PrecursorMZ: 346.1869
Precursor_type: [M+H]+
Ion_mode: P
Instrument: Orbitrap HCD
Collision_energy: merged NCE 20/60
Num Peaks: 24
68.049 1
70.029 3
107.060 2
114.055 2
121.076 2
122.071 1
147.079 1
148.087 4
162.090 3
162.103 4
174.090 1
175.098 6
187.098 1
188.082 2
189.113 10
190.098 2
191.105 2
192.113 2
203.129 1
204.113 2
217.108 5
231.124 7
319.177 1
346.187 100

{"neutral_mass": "345.1801", "formula": "C17H23N5O3", "rdbe": "9", "groups": "amide, aniline nitrogen, morpholine, pyrazole, pyrimidine", "smiles": "Cc1cc(N2CCOC(C(=O)N3CCOCC3)C2)n2nc(C)cc2n1"}
